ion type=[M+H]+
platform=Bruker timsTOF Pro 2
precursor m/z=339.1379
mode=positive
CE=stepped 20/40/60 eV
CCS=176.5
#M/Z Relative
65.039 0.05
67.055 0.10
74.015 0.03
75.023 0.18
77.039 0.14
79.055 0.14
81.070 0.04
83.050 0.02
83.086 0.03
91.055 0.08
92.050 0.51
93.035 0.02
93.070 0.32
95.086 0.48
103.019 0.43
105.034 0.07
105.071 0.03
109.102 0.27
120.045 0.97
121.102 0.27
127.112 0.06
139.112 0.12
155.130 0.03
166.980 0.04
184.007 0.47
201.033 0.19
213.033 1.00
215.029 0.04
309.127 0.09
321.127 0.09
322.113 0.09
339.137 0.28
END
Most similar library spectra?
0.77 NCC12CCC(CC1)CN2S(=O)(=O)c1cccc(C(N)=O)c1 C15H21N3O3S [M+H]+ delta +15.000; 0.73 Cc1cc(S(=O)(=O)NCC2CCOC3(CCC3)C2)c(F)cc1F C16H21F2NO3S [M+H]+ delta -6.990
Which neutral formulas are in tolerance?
C16H22N2O4S (+1.8 ppm), C8H22Cl2F2N8 (-1.9 ppm), C11H17F3N6O3 (-2.4 ppm), C14H27O5PS (-3.1 ppm), C10H22ClF3N4O3 (-7.8 ppm); 66 CHNOPSFCl formulas within 10 ppm
Write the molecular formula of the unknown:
C16H22N2O4S
Fragment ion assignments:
120.045 C7H6NO+, 95.086 C7H11+, 92.050 C6H6N+
Do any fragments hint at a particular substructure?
77.039 = phenyl
Structure, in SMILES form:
C(N)(=O)c1cccc(S(=O)(=O)N2CCC3(CCOCC3)C2C)c1
